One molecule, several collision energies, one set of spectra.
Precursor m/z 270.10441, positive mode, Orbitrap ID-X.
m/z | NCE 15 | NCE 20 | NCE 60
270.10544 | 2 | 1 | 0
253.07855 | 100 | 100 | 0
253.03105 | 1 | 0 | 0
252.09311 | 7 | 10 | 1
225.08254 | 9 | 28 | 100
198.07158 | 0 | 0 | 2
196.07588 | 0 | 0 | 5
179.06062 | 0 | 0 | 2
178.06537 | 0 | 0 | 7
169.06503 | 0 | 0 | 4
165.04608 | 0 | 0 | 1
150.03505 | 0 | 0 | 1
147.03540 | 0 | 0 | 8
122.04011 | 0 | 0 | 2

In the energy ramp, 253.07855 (C15H10FN2O+) starts as the base peak and 225.08254 (C14H10FN2+) ends as it.
1. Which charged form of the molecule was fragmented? [M+H]+
2. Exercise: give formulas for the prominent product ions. 253.07855 C15H10FN2O+; 225.08254 C14H10FN2+
3. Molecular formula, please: C15H12FN3O
4. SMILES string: NC1N=C(c2ccccc2)c2cccc(F)c2NC1=O
